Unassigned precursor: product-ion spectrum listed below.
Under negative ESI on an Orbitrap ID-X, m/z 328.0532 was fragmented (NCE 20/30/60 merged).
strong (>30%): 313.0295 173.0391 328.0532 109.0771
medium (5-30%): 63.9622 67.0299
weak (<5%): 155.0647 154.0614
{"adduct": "[M-H]-", "neutral_losses": "CH3 (a methyl radical) to 313.0295", "formula": "C13H16ClN3O3S", "groups": "methoxy; aniline nitrogen; sulfonamide; benzene ring; imidazole; aryl chloride", "name": "N-(3-chloro-4-methoxyphenyl)-1-(propan-2-yl)-1H-imidazole-4-sulfonamide", "smiles": "CC(C)n1cnc(S(=O)(=O)Nc2ccc(OC)c(Cl)c2)c1"}
